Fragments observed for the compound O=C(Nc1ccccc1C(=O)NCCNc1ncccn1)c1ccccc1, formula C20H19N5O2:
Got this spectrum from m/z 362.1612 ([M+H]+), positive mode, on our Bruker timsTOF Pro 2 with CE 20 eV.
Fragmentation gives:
Low abundance (up to 5%)	105.034 240.125
Less abundant (5 to 30%)	344.151 362.161
Abundant (over 30%)	122.072 139.098 224.071
